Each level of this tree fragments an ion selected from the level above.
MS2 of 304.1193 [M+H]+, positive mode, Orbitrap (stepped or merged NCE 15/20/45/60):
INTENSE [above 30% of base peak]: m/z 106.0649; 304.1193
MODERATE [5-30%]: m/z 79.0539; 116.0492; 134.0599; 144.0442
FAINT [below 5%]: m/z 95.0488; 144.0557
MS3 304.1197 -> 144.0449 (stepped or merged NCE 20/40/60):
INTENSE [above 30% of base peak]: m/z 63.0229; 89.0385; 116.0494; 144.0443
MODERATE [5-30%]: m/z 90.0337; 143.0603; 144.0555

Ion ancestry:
C17H14N5O+ -(C8H8N4)-> C9H6NO+
{"formula": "C17H13N5O", "smiles": "Cc1ccc2ncnc(Oc3ccc(-n4cncn4)cc3)c2c1"}
